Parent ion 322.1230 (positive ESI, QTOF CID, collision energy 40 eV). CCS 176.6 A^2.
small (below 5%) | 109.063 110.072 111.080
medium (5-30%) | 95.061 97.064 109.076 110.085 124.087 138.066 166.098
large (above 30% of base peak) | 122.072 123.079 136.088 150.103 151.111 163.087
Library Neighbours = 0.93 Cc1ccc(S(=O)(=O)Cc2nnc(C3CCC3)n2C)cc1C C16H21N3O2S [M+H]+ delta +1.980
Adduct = [M+H]+
Candidate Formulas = C15H19N3O3S (+3.1 ppm), C9H21F2N3O5S (-4.0 ppm), C14H21ClFNO4 (+4.4 ppm), C9H22Cl2FN5O2 (+7.1 ppm); 52 CHNOPSFCl formulas within 10 ppm
Formula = C15H19N3O3S
Fragments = 150.103 C8H12N3+; 136.088 C7H10N3+; 122.072 C6H8N3+
Smiles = COc1cccc(S(=O)(=O)Cc2nnc(C3CCC3)n2C)c1
